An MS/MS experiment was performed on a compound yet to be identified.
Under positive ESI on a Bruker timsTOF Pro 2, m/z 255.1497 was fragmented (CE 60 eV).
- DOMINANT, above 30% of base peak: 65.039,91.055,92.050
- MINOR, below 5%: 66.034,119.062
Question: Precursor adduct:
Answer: [M+H]+
Question: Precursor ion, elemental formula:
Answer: C16H19N2O+
Question: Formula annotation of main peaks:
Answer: 92.050 C6H6N+; 91.055 C7H7+
Question: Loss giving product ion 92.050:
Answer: C10H13NO
Question: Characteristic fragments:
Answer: 91.055 = benzyl/tropylium
Question: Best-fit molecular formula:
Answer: C16H18N2O
Question: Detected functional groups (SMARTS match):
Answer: amide; benzene ring; pyridine
Question: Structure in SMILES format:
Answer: Cc1cccc(C(=O)NCCCc2ccccc2)n1
